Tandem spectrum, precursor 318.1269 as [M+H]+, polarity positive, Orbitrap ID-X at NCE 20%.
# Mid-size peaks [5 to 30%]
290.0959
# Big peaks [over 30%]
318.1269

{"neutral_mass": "317.1198", "candidate_formulas": "C16H19N3O2S (-0.5 ppm), C15H21ClFNO3 (+0.7 ppm), C14H13F2N7 (-1.3 ppm), C16H16F5N (-2.1 ppm), C11H22F2NO5P (-2.3 ppm); 25 CHNOPSFCl formulas within 5 ppm", "formula": "C16H19N3O2S", "precursor_ion": "C16H20N3O2S+", "smiles": "Cc1nc(Nc2ccc(S(C)(=O)=O)cc2)cc(C2CCC2)n1"}
